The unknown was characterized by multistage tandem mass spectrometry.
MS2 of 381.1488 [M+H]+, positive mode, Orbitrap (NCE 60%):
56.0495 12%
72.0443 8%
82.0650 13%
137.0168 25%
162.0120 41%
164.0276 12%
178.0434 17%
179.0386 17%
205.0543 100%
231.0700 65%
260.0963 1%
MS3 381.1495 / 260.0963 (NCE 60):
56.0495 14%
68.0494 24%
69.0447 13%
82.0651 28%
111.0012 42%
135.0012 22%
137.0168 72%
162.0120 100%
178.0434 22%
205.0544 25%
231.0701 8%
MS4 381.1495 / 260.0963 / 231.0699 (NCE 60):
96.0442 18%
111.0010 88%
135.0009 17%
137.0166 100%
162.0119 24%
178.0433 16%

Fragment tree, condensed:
C19H21N6OS+, minus C7H7NO gives C12H14N5S+, minus CH3N gives C11H11N4S+
Q: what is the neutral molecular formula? C19H20N6OS
Any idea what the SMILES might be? O=C(CN1CCN(c2ccnc(-c3nccs3)n2)CC1)Nc1ccccc1
